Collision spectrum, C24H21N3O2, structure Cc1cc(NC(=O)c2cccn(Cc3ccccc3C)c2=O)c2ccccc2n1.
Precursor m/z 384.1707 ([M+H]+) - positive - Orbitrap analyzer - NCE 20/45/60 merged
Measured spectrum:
+++ (>30%)	105.0697 [C8H9+] 384.1709 [C24H22N3O2+]
++ (5-30%)	160.0757 226.0869 [C14H12NO2+] 244.0975
+ (<5%)	159.0917 [C10H11N2+] 185.0711 [C11H9N2O+]
